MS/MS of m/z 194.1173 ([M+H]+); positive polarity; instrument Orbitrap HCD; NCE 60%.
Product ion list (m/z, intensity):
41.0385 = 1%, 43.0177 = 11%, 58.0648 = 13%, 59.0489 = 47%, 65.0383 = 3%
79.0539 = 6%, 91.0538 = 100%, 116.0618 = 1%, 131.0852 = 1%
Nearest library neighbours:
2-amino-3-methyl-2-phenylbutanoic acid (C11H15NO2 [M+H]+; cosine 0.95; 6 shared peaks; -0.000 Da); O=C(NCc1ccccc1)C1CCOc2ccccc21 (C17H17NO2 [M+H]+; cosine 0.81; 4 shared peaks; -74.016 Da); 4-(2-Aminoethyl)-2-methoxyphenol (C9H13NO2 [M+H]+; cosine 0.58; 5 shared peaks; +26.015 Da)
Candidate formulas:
C11H15NO2 (-1.3 ppm), C6H16ClN5 (+3.1 ppm)
Assigned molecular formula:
C11H15NO2
Proposed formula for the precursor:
C11H16NO2+
Q: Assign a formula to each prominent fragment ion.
91.0538 C7H7+, 79.0539 C6H7+, 59.0489 C3H7O+, 58.0648 C3H8N+, 43.0177 C2H3O+
Diagnostic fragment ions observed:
91.0538 = benzyl/tropylium
Give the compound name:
3-amino-2,2-dimethyl-3-phenylpropanoic acid
Translate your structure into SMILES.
CC(C)(C(=O)O)C(N)c1ccccc1
